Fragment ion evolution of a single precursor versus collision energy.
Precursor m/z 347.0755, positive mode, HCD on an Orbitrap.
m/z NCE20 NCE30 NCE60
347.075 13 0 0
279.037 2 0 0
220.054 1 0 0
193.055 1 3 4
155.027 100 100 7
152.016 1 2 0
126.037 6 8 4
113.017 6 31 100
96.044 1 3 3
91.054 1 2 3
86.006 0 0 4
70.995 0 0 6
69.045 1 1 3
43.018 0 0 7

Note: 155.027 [C6H7N2OS+] is the top peak at low CE, replaced by 113.017 [C4H5N2S+] once the energy is high.
adduct: [M+H]+
fragments: 155.027 C6H7N2OS+; 113.017 C4H5N2S+
formula: C14H14N6OS2
smiles: CC(=O)Nc1nc(CSc2nnc(-c3ccncc3)n2C)cs1
